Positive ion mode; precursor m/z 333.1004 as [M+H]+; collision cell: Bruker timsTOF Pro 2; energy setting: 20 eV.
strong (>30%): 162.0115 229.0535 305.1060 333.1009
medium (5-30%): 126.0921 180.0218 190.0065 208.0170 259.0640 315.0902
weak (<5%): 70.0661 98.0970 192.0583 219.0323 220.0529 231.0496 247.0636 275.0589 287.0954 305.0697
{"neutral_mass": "332.0928", "fragments": "305.1060 C16H18ClN2O2+; 229.0535 C13H10ClN2+; 190.0065 C10H5ClNO+; 162.0115 C9H5ClN+; 126.0921 C7H12NO+", "neutral_losses": "CO (carbon monoxide) to 305.1060", "formula": "C17H17ClN2O3", "smiles": "CC(CN(C(=O)c1ccc2ccc(Cl)cc2n1)C1CC1)C(=O)O"}
